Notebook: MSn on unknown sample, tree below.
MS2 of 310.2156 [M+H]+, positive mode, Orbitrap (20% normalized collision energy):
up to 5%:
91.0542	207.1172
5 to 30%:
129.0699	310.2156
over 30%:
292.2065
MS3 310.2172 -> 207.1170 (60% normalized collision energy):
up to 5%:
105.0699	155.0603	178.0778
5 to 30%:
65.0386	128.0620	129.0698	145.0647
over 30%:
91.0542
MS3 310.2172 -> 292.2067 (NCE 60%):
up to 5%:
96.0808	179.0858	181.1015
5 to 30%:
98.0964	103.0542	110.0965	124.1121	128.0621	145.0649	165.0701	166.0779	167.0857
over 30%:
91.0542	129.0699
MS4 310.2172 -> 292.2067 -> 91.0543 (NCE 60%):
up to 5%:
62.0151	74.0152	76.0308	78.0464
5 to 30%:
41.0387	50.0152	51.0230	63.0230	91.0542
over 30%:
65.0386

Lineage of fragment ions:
C21H28NO+ -(C5H13NO)-> C16H15+
C21H28NO+ -(H2O)-> C21H26N+ -(C14H19N)-> C7H7+
1. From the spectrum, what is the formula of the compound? C21H27NO
2. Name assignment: Diphenidol
3. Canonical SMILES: OC(CCCN1CCCCC1)(c1ccccc1)c1ccccc1
